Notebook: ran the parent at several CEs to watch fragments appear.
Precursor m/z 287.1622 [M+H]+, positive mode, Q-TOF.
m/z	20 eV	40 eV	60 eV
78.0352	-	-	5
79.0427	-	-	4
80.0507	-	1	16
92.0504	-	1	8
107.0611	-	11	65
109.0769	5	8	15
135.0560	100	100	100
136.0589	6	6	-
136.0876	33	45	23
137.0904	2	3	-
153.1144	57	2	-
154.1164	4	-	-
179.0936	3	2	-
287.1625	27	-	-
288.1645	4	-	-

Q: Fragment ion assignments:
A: 153.1144 C7H13N4+; 136.0876 C7H10N3+; 135.0560 C7H7N2O+; 109.0769 C6H9N2+; 107.0611 C6H7N2+; 80.0507 C5H6N+
Q: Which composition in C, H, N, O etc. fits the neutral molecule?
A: C14H18N6O
Q: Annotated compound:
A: 3-{2-methyl-5H,6H,7H,8H-[1,2,4]triazolo[1,5-a]pyridin-8-yl}-1-(4-methylpyridin-3-yl)urea
Q: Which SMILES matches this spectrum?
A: Cc1nc2n(n1)CCCC2NC(=O)Nc1cnccc1C
